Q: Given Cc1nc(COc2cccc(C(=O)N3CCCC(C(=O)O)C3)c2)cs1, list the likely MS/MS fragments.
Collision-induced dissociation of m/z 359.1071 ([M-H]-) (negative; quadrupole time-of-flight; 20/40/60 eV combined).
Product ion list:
92.0270 3 C6H4O-
93.0348 9 C6H5O-
148.0407 11 C8H6NO2-
162.0564 3 C9H8NO2-
202.0874 4 C12H12NO2-
204.1032 100 C12H14NO2-
315.1183 12 C17H19N2O2S-
359.1072 64 C18H19N2O4S-
